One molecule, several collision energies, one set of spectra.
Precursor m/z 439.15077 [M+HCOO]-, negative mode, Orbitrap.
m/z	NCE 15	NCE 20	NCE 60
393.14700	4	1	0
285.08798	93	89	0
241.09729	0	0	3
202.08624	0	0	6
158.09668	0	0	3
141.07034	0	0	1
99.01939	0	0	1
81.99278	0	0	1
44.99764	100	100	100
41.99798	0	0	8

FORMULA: C22H22N2O5
SMILES: O=C(NCC(=O)N1CCC2(CC1)OC(=O)c1ccccc12)OCc1ccccc1
